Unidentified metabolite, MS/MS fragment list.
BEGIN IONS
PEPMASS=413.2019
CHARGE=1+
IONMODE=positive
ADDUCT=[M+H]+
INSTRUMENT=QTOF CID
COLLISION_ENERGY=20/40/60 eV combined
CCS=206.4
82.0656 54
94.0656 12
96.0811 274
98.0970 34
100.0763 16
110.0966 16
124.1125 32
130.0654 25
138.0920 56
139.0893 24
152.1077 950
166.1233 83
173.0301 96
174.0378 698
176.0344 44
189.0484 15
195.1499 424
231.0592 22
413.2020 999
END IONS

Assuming [M+H]+, subtracting the adduct gives 413.2019 - 1.0073 = 412.1946 Da for the neutral.
Elemental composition C22H28N4O2S (+3.2 ppm, RDBE 11), picked from 107 formulas within 10 ppm.
So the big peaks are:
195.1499 C11H19N2O+, loss of C11H10N2OS
174.0378 C10H8NS+, loss of C12H21N3O2
173.0301 C10H7NS+, loss of C12H22N3O2
152.1077 C9H14NO+, loss of C13H15N3OS
96.0811 C6H10N+, loss of C16H19N3O2S
Verdict: O=C(CN1CCC(N2CCCCC2=O)CC1)NC(c1ccccc1)c1nccs1 (formula C22H28N4O2S).
